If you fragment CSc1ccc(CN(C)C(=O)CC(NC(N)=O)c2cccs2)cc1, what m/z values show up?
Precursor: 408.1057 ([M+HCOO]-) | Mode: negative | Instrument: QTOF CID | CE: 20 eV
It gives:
# mz,rel. int.,Annotation
193.062,5,
203.040,11,
203.045,3,
203.049,4,
218.064,79,
245.048,17,
302.069,100,C16H16NOS2-
315.107,2,
317.098,4,
317.106,3,
408.099,3,
Ion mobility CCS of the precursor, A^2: 197.3
